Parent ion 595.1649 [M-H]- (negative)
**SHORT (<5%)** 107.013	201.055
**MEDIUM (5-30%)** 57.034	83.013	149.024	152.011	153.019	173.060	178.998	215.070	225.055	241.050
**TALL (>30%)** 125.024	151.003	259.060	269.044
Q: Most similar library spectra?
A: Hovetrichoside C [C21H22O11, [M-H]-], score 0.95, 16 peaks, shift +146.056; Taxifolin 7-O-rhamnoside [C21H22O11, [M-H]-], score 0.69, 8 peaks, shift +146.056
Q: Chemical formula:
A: C27H32O15
Q: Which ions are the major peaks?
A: 269.044 C15H9O5-; 259.060 C14H11O5-; 125.024 C6H5O3-
Q: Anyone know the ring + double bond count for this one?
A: 12
Q: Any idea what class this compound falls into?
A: Flavonoids / Flavonoid glycosides
Q: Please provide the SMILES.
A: CC1OC(OCC2OC(Oc3cc(O)cc4c3C(=O)C(O)(Cc3ccc(O)cc3)O4)C(O)C(O)C2O)C(O)C(O)C1O
Q: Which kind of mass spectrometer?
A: Orbitrap ID-X
Q: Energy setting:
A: NCE 60
